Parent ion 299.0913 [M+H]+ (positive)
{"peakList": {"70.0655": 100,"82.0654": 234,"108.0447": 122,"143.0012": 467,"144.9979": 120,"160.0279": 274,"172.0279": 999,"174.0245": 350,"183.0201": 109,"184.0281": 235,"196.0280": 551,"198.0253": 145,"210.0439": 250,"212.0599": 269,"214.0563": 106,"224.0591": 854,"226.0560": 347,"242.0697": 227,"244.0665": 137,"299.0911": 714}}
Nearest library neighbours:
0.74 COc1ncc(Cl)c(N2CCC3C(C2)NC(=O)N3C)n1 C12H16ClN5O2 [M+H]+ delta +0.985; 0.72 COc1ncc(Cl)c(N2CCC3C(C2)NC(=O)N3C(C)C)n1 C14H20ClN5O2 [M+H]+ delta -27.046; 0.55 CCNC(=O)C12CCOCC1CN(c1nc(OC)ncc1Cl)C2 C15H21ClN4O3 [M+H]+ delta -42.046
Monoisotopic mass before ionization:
298.0833
Deduce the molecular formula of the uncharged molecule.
C12H15ClN4O3
Can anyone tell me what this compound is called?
6-(5-chloro-2-methoxypyrimidin-4-yl)-octahydro-2H-pyrido[4,3-b][1,4]oxazin-3-one
Which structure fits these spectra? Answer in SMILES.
COc1ncc(Cl)c(N2CCC3OCC(=O)NC3C2)n1
MS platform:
Bruker timsTOF Pro 2
Collision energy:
40 eV
CCS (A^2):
160.2
